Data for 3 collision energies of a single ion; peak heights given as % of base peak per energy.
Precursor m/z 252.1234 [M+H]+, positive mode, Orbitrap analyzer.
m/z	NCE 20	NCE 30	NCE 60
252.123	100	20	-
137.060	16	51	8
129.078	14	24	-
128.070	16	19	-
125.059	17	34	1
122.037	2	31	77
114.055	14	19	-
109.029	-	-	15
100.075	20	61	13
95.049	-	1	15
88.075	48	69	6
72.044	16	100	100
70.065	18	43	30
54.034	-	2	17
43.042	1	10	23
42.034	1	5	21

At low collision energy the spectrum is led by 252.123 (C13H18NO4+); at high energy, 72.044 (C3H6NO+) takes over.
{"formula": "C13H17NO4", "smiles": "COc1ccccc1OCC(=O)N1CC(C)(O)C1"}
